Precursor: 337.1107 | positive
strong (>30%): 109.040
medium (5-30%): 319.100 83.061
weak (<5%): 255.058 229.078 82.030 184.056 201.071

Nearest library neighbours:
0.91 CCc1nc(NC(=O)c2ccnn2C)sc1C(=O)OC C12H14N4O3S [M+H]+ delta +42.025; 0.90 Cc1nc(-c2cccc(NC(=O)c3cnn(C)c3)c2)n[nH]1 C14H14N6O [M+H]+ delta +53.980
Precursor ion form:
[M+H]+
Elemental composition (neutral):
C18H13FN4O2
Determine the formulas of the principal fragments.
319.100 C18H12FN4O+; 255.058 C14H8FN2O2+; 83.061 C4H7N2+
In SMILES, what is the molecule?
c1(C(=O)Nc2ccc(Oc3ccccc3C#N)c(F)c2)cnn(C)c1
Instrument:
Bruker timsTOF Pro 2
CE:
40 eV
CCS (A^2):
174.8
